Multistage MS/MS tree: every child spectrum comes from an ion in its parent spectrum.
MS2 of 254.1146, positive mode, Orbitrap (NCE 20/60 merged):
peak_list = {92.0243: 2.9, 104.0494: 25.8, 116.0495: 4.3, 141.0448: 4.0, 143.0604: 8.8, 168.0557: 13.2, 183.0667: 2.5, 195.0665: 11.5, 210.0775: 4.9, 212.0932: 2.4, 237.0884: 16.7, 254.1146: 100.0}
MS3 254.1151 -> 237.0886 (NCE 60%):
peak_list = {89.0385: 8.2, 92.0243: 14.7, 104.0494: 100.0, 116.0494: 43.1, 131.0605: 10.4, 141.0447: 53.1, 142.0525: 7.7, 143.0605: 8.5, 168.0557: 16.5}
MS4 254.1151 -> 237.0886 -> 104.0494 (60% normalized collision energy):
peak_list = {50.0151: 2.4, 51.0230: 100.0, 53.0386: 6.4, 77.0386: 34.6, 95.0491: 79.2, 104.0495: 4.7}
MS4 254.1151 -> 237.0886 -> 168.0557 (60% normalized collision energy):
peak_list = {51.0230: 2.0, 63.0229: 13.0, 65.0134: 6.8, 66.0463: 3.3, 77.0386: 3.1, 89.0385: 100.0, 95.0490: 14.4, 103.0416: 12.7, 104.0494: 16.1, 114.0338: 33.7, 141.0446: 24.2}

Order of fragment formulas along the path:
C12H12N7+ -(H3N)-> C12H9N6+
Q: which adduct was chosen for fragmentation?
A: [M+H]+
Q: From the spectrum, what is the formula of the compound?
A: C12H11N7
Q: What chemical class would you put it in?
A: Organoheterocyclic compounds / Pteridines and derivatives
Q: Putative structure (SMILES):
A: n1c(N)c(-c2ccccc2)nc2c(N)nc(N)nc12
Q: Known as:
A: triamterene
